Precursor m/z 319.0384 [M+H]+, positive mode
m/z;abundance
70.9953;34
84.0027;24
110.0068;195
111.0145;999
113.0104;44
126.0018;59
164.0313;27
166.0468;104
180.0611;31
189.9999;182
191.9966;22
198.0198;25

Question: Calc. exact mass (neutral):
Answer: 318.0308
Question: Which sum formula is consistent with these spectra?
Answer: C12H12F2N2O2S2
Question: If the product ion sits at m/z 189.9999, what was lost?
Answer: C6H5F2N
Question: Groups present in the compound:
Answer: sulfone, aniline nitrogen, benzene ring, thiazole, aryl fluoride
Question: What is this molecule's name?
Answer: 3,4-difluoro-N-{[2-(methanesulfonylmethyl)-1,3-thiazol-4-yl]methyl}aniline
Question: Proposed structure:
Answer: CS(=O)(=O)Cc1nc(CNc2ccc(F)c(F)c2)cs1
Question: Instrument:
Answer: Bruker timsTOF Pro 2
Question: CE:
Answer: 40 eV
Question: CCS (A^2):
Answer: 165.6
